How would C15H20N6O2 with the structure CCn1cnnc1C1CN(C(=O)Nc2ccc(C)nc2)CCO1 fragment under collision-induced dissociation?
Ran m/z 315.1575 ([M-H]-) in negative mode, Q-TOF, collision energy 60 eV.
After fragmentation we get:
strong (>30%): 82.0416 [C3H4N3-] 107.0619 [C6H7N2-] 123.0666 [C5H7N4-]
medium (5-30%): 66.0350 [C4H4N-] 68.0141 [C3H2NO-] 69.0464 [C3H5N2-] 81.0334 84.0465 [C4H6NO-] 94.0409 [C4H4N3-] 107.0367 108.0443 121.0509 [C5H5N4-] 153.0784 [C6H9N4O-]
weak (<5%): 120.0561 [C6H6N3-]
CCS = 177.9
